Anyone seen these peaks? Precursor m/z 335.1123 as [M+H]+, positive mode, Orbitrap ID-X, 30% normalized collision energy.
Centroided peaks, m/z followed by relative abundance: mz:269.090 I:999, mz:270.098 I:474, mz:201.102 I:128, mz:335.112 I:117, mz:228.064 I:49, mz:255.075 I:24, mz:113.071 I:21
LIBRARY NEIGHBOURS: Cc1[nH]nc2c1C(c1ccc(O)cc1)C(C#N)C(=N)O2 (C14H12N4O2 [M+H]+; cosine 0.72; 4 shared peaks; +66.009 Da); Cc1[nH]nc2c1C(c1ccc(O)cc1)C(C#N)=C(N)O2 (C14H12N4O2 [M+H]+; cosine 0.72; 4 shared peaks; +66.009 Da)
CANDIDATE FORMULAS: C11H11FN10O2 (-0.1 ppm), C17H18O7 (-0.7 ppm), C16H13F3N4O (+2.6 ppm), C15H18ClF3N2O (-2.8 ppm); 43 CHNOPSFCl formulas within 5 ppm
FORMULA: C16H13F3N4O
GROUPS: nitrile; benzene ring; pyrazole; trifluoromethyl
SMILES: Cc1nn(C)c2c1C(c1ccc(C(F)(F)F)cc1)C(C#N)=C(N)O2
NAME: BQU57
